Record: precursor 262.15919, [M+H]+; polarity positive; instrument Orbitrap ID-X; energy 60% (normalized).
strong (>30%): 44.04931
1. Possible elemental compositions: C19H19N (+0.6 ppm), C11H20F5N (+1.2 ppm), C9H17F2N7 (+2.2 ppm), C6H18F3N7O (-2.2 ppm), C16H20FNO (-3.7 ppm); 6 CHNOPSFCl formulas within 5 ppm
2. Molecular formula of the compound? C19H19N
3. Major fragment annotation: 44.04931 C2H6N+
4. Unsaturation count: 11
5. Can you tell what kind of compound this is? Benzenoids > Dibenzocycloheptenes
6. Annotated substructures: tertiary amine, benzene ring
7. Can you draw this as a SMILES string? CN1CCC2=C(C1)c1ccccc1Cc1ccccc12
8. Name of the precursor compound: Setiptiline
